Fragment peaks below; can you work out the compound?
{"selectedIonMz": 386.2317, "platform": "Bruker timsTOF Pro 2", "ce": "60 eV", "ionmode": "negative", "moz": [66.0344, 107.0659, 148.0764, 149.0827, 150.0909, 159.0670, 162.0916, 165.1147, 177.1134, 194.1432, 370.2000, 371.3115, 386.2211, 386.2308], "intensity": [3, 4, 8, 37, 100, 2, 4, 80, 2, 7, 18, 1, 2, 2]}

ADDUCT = [M-H]-
FORMULA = C19H29N7O2
SMILES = CC1Cc2c(nn(C)c2C(=O)N2CCC(c3nc(N(C)C)n[nH]3)CC2)C(C)O1
